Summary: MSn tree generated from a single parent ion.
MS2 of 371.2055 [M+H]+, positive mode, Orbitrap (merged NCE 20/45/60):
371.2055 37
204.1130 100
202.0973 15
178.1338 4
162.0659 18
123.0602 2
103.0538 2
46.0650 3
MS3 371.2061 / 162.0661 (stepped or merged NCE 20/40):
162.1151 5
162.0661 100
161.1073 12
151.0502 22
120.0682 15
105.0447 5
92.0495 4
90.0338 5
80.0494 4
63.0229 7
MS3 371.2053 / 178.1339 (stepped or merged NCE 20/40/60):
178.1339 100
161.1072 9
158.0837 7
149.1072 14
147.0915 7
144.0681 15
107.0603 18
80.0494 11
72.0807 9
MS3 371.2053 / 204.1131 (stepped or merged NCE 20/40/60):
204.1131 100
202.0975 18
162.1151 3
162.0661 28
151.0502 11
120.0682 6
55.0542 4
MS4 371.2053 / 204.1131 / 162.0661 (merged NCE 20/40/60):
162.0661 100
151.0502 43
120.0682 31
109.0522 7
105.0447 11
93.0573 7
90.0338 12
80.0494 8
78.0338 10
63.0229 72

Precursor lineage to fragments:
C18H26F3N4O+, minus C10H18F3N gives C8H8N3O+
C18H26F3N4O+, minus C8H10F3NO gives C10H16N3+
C18H26F3N4O+, minus C7H12F3N gives C11H14N3O+, minus C3H6 gives C8H8N3O+
Q: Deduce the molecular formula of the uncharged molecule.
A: C18H25F3N4O
Q: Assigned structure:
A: O=C(NCc1ccnc(N2CCCC2)c1)NC1CCC(C(F)(F)F)CC1
Q: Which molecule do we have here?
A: 1-{[2-(pyrrolidin-1-yl)pyridin-4-yl]methyl}-3-[4-(trifluoromethyl)cyclohexyl]urea
